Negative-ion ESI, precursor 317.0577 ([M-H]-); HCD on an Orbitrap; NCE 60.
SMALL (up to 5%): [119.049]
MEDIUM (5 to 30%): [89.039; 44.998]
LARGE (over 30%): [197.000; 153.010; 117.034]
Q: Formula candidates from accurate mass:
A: C10H12ClFN6O3 (+2.0 ppm), C17H15ClO4 (-2.9 ppm), C10H14F4N2O3S (-3.6 ppm), C9H20FN2O3PS2 (+4.0 ppm), C12H12F2N2O6 (-4.3 ppm); 39 CHNOPSFCl formulas within 5 ppm
Q: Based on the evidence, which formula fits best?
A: C17H15ClO4
Q: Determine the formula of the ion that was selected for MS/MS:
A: C17H14ClO4-
Q: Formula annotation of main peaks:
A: 197.000 C9H6ClO3-; 153.010 C8H6ClO-; 117.034 C8H5O-
Q: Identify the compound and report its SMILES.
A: c1c(C=CC(=O)OCCc2cccc(O)c2)ccc(Cl)c1O
